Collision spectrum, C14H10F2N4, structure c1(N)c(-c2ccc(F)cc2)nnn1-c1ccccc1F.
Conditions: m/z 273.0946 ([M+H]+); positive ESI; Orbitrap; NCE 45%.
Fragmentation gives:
S (over 30%) | 137.0507 229.0698 198.0711 124.0555 97.0445 [C6H6F+] 122.0398 149.0508 244.0806 224.0744
M (5 to 30%) | 150.0585 201.0508 135.0478 107.0289 273.0947 [C14H11F2N4+] 218.0775 228.0626
